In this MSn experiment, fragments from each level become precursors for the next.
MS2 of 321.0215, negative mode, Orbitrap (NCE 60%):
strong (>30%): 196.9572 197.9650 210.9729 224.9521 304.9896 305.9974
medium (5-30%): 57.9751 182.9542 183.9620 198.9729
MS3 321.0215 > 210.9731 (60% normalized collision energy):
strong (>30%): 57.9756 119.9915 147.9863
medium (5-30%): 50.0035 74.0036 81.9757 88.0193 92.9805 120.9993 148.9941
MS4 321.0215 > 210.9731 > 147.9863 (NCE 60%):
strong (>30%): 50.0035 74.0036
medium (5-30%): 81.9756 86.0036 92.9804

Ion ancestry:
C13H10ClN4O2S- -(C5H6N2O)-> C8H4ClN2OS- -(CH2ClN)-> C7H2NOS-
ADDUCT	[M-H]-
FORMULA	C13H11ClN4O2S
SMILES	n1c(NC(=O)c2ccnn2C)sc2c(Cl)ccc(OC)c12
